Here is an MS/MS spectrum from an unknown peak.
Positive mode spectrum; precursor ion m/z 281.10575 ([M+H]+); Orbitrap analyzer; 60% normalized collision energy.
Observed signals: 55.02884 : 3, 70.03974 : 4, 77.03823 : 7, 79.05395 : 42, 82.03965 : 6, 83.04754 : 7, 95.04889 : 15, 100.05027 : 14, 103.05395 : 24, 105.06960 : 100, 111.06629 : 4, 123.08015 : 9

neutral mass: 280.0994
precursor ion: C12H17N4O2S+
fragments: 105.06960 C8H9+, 103.05395 C8H7+, 83.04754 C3H5N3+, 82.03965 C3H4N3+, 77.03823 C6H5+
diagnostic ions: 77.03823 = phenyl
formula: C12H16N4O2S
rdbe: 7
groups: sulfonamide; benzene ring
smiles: Cc1ccc(S(=O)(=O)N(C)Cc2ncn[nH]2)c(C)c1
